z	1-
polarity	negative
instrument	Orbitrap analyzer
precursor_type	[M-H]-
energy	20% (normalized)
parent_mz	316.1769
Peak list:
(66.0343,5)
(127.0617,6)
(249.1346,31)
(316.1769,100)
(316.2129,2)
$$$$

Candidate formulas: C13H27ClF3N3 (-1.2 ppm), C16H23N5O2 (-3.1 ppm), C14H22F3N5 (+4.6 ppm); 8 CHNOPSFCl formulas within 5 ppm
Suggest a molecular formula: C16H23N5O2
Formula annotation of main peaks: 249.1346 C12H17N4O2-; 127.0617 C4H7N4O-; 66.0343 C4H4N-
What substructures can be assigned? amide; methoxy
Translate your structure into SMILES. n1(C2(CC(=O)Nc3n[nH]c(COC)n3)CCCCC2)cccc1
